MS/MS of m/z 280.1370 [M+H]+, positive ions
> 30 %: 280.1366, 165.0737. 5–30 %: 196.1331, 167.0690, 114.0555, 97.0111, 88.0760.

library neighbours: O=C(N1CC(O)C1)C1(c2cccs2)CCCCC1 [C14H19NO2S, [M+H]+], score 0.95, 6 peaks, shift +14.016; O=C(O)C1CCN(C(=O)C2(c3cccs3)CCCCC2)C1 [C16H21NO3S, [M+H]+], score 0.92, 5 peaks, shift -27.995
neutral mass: 279.1293
formula: C15H21NO2S
rdbe: 6
smiles: c1(C2(C(=O)N3CCC(O)C3)CCCCC2)cccs1
name: (3S)-1-[1-(thiophen-2-yl)cyclohexanecarbonyl]pyrrolidin-3-ol
instrument: Bruker timsTOF Pro 2
collision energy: 20 eV
ccs: 160.8
